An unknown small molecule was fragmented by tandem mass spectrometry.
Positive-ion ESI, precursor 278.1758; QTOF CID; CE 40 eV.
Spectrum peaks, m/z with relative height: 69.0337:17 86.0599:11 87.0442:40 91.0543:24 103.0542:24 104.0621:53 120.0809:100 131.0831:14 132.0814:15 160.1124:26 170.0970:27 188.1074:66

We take [M+H]+, so the intact neutral weighs 278.1758 - 1.0073 = 277.1685 Da.
There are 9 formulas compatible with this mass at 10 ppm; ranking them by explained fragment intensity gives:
C16H23NO3 +2.6 ppm, 90%
C14H20FN5 -6.3 ppm, 87%
C10H24N5O2P +6.4 ppm, 61%
C9H20FN7O2 +8.2 ppm, 61%
Second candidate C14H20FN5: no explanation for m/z 87.0442. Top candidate C16H23NO3: C4H7O2+.
We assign C16H23NO3, which fits the MS/MS peaks best (+2.6 ppm; RDBE = 6).
My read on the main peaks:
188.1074 C12H14NO+, loss of C4H10O2
170.0970 C12H12N+, loss of C4H12O3
160.1124 C11H14N+, loss of C5H10O3
120.0809 C8H10N+, loss of C8H14O3
104.0621 C8H8+, loss of C8H16NO3
103.0542 C8H7+, loss of C8H17NO3
91.0543 C7H7+, loss of C9H17NO3; benzyl/tropylium
87.0442 C4H7O2+, loss of C12H17NO
69.0337 C4H5O+, loss of C12H19NO2
Fragment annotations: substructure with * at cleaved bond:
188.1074 *N1CC(c2ccccc2)OCC1(C)C
104.0621 *CC(*)c1ccccc1
103.0542 *CC(*)c1ccccc1
91.0543 *C(*)c1ccccc1
Match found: C16H23NO3 / CC1(C)COC(c2ccccc2)CN1CCCC(=O)O
